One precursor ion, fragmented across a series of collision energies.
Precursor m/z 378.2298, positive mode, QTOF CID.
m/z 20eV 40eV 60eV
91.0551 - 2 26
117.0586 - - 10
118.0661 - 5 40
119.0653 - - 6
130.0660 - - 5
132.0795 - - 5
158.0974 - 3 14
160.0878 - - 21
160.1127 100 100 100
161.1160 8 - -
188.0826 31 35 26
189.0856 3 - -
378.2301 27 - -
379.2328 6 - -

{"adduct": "[M+H]+", "formula": "C22H27N5O", "smiles": "Cc1nc2c(cc1C(=O)N(C)Cc1ccccc1N1CCCC1)c(C)nn2C"}
